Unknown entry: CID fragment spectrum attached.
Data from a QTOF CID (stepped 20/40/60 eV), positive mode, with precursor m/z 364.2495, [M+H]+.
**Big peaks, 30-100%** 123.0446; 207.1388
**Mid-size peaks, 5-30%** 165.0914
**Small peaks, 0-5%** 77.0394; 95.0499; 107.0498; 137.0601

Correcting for [M+H]+, the parent compound comes out at 364.2495 - 1.0073 = 363.2422 Da.
Note: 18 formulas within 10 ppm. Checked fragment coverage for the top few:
C19H30FN5O -3.3 ppm, 4%
C21H33NO4 +3.5 ppm, 100%
C18H35ClFN3O -8.4 ppm, 96%
Most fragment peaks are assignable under C21H33NO4, so it is kept (+3.5 ppm, RDBE 6).
Assigned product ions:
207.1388 C13H19O2+, loss of C8H15NO2
165.0914 C10H13O2+, loss of C11H21NO2
137.0601 C8H9O2+, loss of C13H25NO2
123.0446 C7H7O2+, loss of C14H27NO2
95.0499 C6H7O+, loss of C15H27NO3
Answer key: 4-[(2,4-dipropoxyphenyl)methyl]-1,9-dioxa-4-azaspiro[5.5]undecane (C21H33NO4); SMILES CCCOc1ccc(CN2CCOC3(CCOCC3)C2)c(OCCC)c1
